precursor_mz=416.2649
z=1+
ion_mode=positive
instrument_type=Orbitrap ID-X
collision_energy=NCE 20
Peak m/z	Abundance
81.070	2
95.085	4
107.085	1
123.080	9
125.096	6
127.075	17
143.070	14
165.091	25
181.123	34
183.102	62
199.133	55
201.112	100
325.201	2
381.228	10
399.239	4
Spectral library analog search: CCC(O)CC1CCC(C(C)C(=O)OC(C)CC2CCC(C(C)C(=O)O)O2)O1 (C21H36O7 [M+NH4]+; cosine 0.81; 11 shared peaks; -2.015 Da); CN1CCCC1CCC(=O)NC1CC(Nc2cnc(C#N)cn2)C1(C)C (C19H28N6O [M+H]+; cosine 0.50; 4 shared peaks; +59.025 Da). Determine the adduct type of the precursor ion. [M+NH4]+. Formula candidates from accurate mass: C17H30F4N4O2 (+1.5 ppm), C17H39ClN4S2 (+1.5 ppm), C21H34O7 (+1.6 ppm), C22H30N4O3 (-1.8 ppm); 31 CHNOPSFCl formulas within 5 ppm. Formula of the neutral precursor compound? C21H34O7. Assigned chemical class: Dicarboxylic acids and derivatives. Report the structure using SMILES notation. C1(C(C)C(=O)O)CCC(CC(CC)OC(=O)C(C)C2CCC(CC(C)=O)O2)O1.
